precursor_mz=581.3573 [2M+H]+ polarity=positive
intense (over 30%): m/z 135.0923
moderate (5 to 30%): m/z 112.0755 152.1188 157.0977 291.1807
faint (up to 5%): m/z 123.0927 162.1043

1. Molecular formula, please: C15H22N4O2
2. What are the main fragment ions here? 291.1807 C15H23N4O2+, 157.0977 C7H13N2O2+, 152.1188 C8H14N3+, 135.0923 C8H11N2+, 112.0755 C6H10NO+
3. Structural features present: amide; lactam; pyrazole
4. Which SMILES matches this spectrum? CC1CC(=O)NC(C(=O)NCc2[nH]nc3c2CCCC3)C1
5. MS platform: Bruker timsTOF Pro 2
6. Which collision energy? 60 eV
7. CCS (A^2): 230.4
